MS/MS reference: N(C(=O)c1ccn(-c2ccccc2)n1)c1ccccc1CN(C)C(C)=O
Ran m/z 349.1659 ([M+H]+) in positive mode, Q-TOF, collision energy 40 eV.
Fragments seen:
mz,intensity,formula
116.051,3,C8H6N+
117.058,3,C8H7N+
130.066,4,C9H8N+
132.045,100,C8H6NO+
157.077,86,C10H9N2+
171.056,80,C10H7N2O+
248.119,2,C16H14N3+
276.114,30,C17H14N3O+
289.146,9,C18H17N4+
